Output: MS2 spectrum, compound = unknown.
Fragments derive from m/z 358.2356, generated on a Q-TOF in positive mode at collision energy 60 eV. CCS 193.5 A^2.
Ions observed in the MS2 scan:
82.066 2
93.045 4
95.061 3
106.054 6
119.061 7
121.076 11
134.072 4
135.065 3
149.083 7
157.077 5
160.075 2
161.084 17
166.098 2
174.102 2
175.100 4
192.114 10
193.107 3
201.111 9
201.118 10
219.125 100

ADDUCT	[M+H]+
FORMULA	C18H27N7O
GROUPS	alcohol; tertiary amine; aniline nitrogen; pyrrolidine; imidazole; pyrimidine
SMILES	N(C)(C)CC1CC(O)CN1c1cc(NC2CC(c3ncc[nH]3)C2)ncn1
